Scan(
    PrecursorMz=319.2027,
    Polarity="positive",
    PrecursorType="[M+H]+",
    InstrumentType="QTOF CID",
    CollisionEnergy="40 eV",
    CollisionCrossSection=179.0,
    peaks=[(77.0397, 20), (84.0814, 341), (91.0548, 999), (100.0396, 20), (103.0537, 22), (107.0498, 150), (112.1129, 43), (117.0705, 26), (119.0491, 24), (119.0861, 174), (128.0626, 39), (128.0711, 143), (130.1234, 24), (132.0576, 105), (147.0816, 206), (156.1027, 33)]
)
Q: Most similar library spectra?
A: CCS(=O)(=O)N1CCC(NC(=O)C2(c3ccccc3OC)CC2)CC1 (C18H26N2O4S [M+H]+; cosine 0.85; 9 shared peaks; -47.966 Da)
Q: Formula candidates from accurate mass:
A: C18H26N2O3 (+3.4 ppm), C13H24F2N6O (-8.0 ppm), C11H23FN8O2 (+8.2 ppm), C18H29ClF2 (+8.9 ppm); 18 CHNOPSFCl formulas within 10 ppm
Q: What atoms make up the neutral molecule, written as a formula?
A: C18H26N2O3
Q: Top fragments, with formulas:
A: 147.0816 C10H11O+, 132.0576 C9H8O+, 128.0711 C6H10NO2+, 119.0861 C9H11+, 112.1129 C7H14N+, 107.0498 C7H7O+, 91.0548 C7H7+, 84.0814 C5H10N+
Q: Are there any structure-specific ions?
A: 91.0548 = benzyl/tropylium; 84.0814 = tetrahydropyridinium (piperidine type)
Q: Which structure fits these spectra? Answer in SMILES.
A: C=CCOc1ccccc1CNC(=O)N1CCC(OCC)CC1
